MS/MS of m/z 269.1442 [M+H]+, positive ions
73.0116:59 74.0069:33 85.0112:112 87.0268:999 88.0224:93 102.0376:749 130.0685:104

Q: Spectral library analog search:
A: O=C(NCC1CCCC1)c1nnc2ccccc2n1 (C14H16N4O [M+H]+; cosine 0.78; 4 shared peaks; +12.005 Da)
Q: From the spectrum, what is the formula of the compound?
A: C12H20N4OS
Q: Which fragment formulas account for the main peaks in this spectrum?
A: 130.0685 C6H12NS+, 102.0376 C4H8NS+, 88.0224 C3H6NS+, 87.0268 C4H7S+, 85.0112 C4H5S+, 74.0069 C2H4NS+, 73.0116 C3H5S+
Q: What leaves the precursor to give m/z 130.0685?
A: C6H9N3O
Q: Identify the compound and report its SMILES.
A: Cc1cc(NC(=O)CN2CCCSCC2)n(C)n1
Q: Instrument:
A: Bruker timsTOF Pro 2
Q: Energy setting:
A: 60 eV
